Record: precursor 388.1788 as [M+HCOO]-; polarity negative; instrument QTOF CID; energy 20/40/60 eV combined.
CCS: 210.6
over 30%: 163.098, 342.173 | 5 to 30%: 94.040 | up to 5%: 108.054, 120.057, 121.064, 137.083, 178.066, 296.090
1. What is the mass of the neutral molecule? 343.1808
2. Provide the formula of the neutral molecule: C18H22FN5O
3. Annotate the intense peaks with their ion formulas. 342.173 C18H21FN5O-, 163.098 C8H11N4-, 94.040 C4H4N3-
4. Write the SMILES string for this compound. Cc1ccc(C(C)NC(=O)N2CCN(c3cccnn3)CC2)cc1F
